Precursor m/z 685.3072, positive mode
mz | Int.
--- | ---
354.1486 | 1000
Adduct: [2M+Na]+
Formula: C19H22FNO3
Instrument: Bruker timsTOF Pro 2
Collision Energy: 20 eV
Ccs: 248.6
